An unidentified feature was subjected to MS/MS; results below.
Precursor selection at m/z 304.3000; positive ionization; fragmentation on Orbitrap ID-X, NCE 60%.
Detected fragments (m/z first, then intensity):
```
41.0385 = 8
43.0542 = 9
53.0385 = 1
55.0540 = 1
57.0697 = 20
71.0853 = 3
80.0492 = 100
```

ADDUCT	[M]+
FORMULA	C21H38N+
CLASS	Pyridines and derivatives / Pyridinium derivatives
SMILES	CCCCCCCCCCCCCCCC[n+]1ccccc1
NAME	Cetylpyridinium
